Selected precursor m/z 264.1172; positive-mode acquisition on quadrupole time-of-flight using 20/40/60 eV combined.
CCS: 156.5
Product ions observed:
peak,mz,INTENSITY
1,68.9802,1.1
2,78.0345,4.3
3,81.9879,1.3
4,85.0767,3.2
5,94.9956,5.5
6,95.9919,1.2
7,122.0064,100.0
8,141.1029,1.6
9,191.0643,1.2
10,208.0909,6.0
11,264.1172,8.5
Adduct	[M+H]+
Formula	C13H17N3OS
Smiles	CCC(=O)N1CCC(NCc2cc(C#N)cs2)C1
